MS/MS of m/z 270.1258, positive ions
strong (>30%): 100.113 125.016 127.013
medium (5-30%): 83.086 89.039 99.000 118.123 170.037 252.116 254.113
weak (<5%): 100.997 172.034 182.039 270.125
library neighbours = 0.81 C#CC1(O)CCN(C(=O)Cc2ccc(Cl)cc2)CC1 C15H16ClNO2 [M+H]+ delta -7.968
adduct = [M+H]+
formula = C14H20ClNO2
fragments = 125.016 C7H6Cl+; 100.113 C6H14N+; 83.086 C6H11+
rdbe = 5
smiles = c1(CC(=O)NCC(O)CC(C)C)ccccc1Cl
instrument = Bruker timsTOF Pro 2
collision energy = 20/40/60 eV combined
ccs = 161.4
